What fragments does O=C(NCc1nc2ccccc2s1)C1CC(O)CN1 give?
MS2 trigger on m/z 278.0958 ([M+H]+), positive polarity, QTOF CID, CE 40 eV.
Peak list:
68.050|0.07 "C4H6N+"
86.061|0.56 "C4H8NO+"
136.022|0.06 "C7H6NS+"
148.023|1.00 "C8H6NS+"
163.033|0.04 "C8H7N2S+"
165.049|0.09 "C8H9N2S+"
CCS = 159.7
